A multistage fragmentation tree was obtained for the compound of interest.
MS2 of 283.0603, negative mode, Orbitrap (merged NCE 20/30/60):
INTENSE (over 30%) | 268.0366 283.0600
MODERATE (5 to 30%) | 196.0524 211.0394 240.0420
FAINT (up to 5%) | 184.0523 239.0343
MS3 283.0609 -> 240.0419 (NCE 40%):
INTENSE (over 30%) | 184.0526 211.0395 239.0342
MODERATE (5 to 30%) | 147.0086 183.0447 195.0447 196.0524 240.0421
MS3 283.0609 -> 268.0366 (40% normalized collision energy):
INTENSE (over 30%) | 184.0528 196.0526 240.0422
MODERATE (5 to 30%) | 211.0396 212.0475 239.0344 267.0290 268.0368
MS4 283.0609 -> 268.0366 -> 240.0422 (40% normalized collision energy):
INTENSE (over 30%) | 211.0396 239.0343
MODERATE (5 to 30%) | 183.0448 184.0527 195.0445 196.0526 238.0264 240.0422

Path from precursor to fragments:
C16H11O5- -(C2H3O)-> C14H8O4-
C16H11O5- -(CH3)-> C15H8O5- -(CO)-> C14H8O4-
Which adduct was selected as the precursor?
[M-H]-
Which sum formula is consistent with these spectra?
C16H12O5
What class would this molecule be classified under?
Phenylpropanoids and polyketides > Isoflavonoids > Isoflav-2-enes
To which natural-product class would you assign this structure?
Shikimates and Phenylpropanoids; Isoflavonoids
Identify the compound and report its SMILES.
COc1cc2c(=O)c(-c3ccc(O)cc3)coc2cc1O
Q: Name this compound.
Glycitein
In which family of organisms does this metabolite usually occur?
Fabaceae
